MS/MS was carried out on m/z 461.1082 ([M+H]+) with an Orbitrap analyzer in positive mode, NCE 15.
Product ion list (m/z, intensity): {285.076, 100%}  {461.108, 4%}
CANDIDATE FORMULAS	C22H20O11 (+0.8 ppm), C17H20ClF2N6O3P (+3.9 ppm), C16H29O9PS2 (+4.0 ppm), C14H25ClN4O9S (-4.7 ppm), C17H28ClF2N2O2PS2 (+5.0 ppm); 202 CHNOPSFCl formulas within 5 ppm
FORMULA	C22H20O11
FRAGMENTS	285.076 C16H13O5+
NEUTRAL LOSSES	C6H8O6 (an anhydro-hexuronic acid) to 285.076
CLASS	Flavonoids / Flavonoid glycosides
SMILES	COc1c(OC2OC(C(=O)O)C(O)C(O)C2O)cc(O)c2c(=O)cc(-c3ccccc3)oc12
NAME	Wogonoside
MAIN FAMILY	Lamiaceae
